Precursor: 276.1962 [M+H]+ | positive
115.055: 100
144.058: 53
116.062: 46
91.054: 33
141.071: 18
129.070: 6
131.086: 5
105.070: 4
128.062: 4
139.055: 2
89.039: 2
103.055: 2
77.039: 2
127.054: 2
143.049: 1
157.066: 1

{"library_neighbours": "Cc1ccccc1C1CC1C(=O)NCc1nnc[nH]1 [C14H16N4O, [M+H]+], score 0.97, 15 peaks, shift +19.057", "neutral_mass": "275.1885", "formula": "C17H25NO2", "smiles": "Cc1ccccc1C1CC1C(=O)NC(CO)CC(C)C", "instrument": "Bruker timsTOF Pro 2", "collision_energy": "60 eV", "ccs": "172.4"}
